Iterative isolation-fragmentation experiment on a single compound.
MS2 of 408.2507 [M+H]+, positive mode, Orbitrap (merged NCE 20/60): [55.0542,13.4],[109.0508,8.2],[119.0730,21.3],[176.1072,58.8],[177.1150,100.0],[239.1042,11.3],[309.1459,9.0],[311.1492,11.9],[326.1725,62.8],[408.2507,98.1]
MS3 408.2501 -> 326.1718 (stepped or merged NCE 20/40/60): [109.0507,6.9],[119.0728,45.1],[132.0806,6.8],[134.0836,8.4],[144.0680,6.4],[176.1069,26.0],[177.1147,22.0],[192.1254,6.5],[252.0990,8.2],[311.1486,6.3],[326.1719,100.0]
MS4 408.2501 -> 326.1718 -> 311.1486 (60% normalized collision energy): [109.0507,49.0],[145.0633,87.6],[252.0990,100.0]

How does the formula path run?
C22H30N7O+ -(C6H10)-> C16H20N7O+ -(CH3)-> C15H17N7O+
1. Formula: C22H29N7O
2. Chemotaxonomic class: Organoheterocyclic compounds > Oxazinanes > Morpholines
3. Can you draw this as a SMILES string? Cc1cc(N2CCOCC2)ccc1Nc1nc(NC2CCCCC2)c2[nH]cnc2n1
